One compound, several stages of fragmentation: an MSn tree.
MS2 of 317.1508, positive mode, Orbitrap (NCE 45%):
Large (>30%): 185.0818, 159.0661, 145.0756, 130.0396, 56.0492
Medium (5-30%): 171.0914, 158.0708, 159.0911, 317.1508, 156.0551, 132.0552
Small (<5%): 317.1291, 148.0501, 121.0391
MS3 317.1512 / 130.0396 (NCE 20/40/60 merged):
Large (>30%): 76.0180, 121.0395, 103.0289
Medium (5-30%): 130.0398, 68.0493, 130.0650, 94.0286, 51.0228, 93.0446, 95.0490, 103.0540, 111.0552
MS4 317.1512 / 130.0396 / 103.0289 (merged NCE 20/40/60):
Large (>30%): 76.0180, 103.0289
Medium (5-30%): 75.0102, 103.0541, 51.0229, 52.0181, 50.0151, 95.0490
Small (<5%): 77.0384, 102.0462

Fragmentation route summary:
C18H17N6+, minus C11H13N3 gives C7H4N3+, minus CHN gives C6H3N2+
Which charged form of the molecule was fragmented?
[M+H]+
Anyone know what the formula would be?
C18H16N6
Elucidated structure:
c1(N2CC(n3c(C)nc4ccccc43)C2)ncnc2ncccc12
